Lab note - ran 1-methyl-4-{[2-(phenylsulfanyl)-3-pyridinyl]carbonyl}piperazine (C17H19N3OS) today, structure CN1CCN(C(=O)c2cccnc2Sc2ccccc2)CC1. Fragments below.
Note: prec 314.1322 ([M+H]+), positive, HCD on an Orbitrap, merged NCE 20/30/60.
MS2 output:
147.0674 12 = C9H9NO+
178.0319 8 = C9H8NOS+
182.0599 6
186.0370 33 = C11H8NS+
187.0211 4
204.1132 5 = C11H14N3O+
214.0321 100 = C12H8NOS+
314.1322 38 = C17H20N3OS+
